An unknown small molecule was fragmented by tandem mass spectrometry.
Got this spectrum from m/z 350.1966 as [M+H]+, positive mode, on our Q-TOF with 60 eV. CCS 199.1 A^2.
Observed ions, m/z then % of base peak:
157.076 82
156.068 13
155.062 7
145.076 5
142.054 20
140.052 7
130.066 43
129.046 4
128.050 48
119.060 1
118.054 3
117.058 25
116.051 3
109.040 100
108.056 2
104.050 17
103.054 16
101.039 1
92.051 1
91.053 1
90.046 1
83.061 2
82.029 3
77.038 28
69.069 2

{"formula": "C20H23N5O", "smiles": "Cc1c(C(=O)NCc2cnn(-c3ccccc3)c2)cnn1C1CCCC1", "name": "1-cyclopentyl-5-methyl-N-[(1-phenyl-1H-pyrazol-4-yl)methyl]-1H-pyrazole-4-carboxamide"}
